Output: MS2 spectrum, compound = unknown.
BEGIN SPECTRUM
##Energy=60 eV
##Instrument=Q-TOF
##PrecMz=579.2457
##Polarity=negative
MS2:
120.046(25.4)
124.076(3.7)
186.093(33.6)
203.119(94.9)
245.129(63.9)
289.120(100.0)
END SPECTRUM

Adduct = [2M-H]-
Formula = C15H18N2O4
Groups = carboxylic acid, amide, benzene ring, piperidine
Smiles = CC(=O)NC1CCCN(C(=O)c2ccc(C(=O)O)cc2)C1
Name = 4-(3-acetamidopiperidine-1-carbonyl)benzoic acid
